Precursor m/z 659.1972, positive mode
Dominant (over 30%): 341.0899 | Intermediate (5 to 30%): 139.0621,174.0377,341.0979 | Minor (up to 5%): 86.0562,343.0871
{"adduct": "[2M+Na]+", "formula": "C16H18N2O3S", "rdbe": "9", "instrument": "Bruker timsTOF Pro 2", "collision_energy": "60 eV", "ccs": "248.9"}
